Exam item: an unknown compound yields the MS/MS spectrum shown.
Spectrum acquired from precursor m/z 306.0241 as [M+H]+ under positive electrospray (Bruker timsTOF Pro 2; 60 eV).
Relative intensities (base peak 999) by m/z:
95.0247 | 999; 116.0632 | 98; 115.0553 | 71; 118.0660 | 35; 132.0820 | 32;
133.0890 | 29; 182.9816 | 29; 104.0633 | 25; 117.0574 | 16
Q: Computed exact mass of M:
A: 305.0164
Q: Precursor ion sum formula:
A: C13H13BrN3O+
Q: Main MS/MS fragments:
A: 116.0632 C9H8+, 115.0553 C9H7+, 95.0247 C4H3N2O+
Q: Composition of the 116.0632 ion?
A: C9H8+
Q: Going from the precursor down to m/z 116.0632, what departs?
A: C4H5BrN3O
Q: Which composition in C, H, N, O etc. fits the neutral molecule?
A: C13H12BrN3O
Q: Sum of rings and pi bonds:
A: 9
Q: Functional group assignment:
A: amide, benzene ring, pyrazole, aryl bromide
Q: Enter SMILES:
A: c1c[nH]nc1C(=O)N1CCc2cc(Br)ccc2C1
Q: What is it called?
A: 6-bromo-2-(1H-pyrazole-3-carbonyl)-1,2,3,4-tetrahydroisoquinoline
